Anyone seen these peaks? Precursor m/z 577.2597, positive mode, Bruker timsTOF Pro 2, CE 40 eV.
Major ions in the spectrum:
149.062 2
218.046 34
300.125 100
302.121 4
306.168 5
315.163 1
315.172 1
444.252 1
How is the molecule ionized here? [2M+Na]+
Determine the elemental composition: C12H23NO4S
Calculated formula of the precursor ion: C24H46N2NaO8S2+
Fragment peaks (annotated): 300.125 C12H23NNaO4S+; 218.046 C6H13NNaO4S+
Suggested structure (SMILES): COC(=O)C(C)CS(=O)(=O)N(C)C(C)C1(C)CC1
